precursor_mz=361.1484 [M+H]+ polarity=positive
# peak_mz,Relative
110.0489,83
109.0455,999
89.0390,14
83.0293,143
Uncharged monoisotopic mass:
360.1405
Predicted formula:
C20H22ClFN2O
Can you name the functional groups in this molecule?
amide; tertiary amine; benzene ring; aryl fluoride; aryl chloride
Annotation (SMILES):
Cc1cc(C)c(NC(=O)CN(Cc2ccc(F)cc2)C2CC2)c(Cl)c1
Which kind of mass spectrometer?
Bruker timsTOF Pro 2
CE:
60 eV
Collision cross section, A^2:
182.1
